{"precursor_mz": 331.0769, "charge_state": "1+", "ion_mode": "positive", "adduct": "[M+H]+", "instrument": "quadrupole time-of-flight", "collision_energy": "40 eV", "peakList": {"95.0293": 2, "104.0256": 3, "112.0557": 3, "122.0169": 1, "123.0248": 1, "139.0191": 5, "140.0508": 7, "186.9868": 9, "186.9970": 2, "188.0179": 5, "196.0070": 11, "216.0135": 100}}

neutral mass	330.0686
candidate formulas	C15H19ClO4S (+1.1 ppm), C13H15FN2O5S (+3.2 ppm), C9H15FN2O10 (-4.4 ppm); 95 CHNOPSFCl formulas within 10 ppm
formula	C13H15FN2O5S
smiles	c1(S(=O)(=O)NC)cc(C(=O)N2CCCC2C(=O)O)ccc1F
